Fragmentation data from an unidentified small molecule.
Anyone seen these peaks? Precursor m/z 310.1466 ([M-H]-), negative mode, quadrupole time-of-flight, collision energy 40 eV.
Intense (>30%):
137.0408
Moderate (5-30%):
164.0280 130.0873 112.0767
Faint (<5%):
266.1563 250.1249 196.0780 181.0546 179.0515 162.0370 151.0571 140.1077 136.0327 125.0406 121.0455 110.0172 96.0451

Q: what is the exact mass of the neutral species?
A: 311.1533
Q: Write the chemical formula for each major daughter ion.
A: 266.1563 C15H21FNO2-, 196.0780 C10H11FNO2-, 181.0546 C9H8FNO2-, 164.0280 C9H5FO2-, 137.0408 C8H6FO-, 130.0873 C6H12NO2-, 112.0767 C6H10NO-
Q: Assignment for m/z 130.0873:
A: C6H12NO2-
Q: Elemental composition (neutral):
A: C16H22FNO4
Q: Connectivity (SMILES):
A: C(CC(=O)O)C(C)(C)NC(=O)CCc1ccc(OC)c(F)c1
Q: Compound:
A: 4-[3-(3-fluoro-4-methoxyphenyl)propanamido]-4-methylpentanoic acid
